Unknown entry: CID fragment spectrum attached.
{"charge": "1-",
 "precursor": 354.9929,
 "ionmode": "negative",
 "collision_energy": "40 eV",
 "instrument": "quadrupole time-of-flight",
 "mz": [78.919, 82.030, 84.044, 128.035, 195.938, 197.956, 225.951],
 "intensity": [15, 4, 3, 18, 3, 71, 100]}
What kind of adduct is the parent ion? [M-H]-. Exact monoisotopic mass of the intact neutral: 356.0008. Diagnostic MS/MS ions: 78.919 = bromide. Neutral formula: C13H13BrN2O5. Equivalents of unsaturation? 8. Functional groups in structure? carboxylic acid; amide; lactam; benzene ring; aryl bromide. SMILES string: O=C(O)CNC(=O)CCN1C(=O)COc2cc(Br)ccc21.
